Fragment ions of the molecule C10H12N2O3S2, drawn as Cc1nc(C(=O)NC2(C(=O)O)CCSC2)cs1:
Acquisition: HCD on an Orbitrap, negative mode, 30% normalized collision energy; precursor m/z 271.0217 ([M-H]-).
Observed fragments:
# m/z (Th)|norm. int.|annotation
41.9981|22|CNO-
98.0067|107|C4H4NS-
138.0380|287|
140.0173|28|C6H6NOS-
147.0562|24|
181.0438|999|C8H9N2OS-
